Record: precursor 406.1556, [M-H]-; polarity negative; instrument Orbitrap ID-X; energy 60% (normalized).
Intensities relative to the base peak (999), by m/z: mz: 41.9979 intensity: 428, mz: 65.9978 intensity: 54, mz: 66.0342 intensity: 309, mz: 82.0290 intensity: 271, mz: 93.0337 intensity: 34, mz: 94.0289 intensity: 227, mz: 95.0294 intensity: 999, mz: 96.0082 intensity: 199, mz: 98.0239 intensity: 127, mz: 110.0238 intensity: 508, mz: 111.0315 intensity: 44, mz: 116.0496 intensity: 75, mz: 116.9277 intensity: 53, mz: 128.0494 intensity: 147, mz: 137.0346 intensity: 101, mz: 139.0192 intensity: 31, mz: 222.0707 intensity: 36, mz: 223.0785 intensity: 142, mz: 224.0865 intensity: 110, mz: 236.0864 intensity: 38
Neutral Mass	407.1645
Precursor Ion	C23H21FN3O3-
Diagnostic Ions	41.9979 = cyanate
Formula	C23H22FN3O3
Groups	amide; methoxy; benzene ring; indole; aryl fluoride
Smiles	COc1cc(CCC(=O)NCC(c2ccc(F)cc2)c2c[nH]c3ccccc23)on1
